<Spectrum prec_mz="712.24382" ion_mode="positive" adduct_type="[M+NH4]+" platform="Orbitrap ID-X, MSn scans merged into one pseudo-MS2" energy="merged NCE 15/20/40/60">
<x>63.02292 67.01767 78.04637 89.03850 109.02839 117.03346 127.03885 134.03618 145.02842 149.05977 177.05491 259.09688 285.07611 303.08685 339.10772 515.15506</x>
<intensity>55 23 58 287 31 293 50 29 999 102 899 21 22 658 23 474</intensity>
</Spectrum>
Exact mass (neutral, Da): 694.2109
What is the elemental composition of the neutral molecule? C32H38O17
Identify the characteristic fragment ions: 177.05491 = feruloyl acylium
Which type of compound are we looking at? Hydroxycinnamic acids and derivatives
To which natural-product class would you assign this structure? Shikimates and Phenylpropanoids; Phenylpropanoids (C6-C3)
Give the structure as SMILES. COc1cc(C=CC(=O)OCC2OC(CO)(OC3OC(CO)C(O)C(O)C3O)C(OC(=O)C=Cc3ccc(O)c(OC)c3)C2O)ccc1O
Title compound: helonioside A
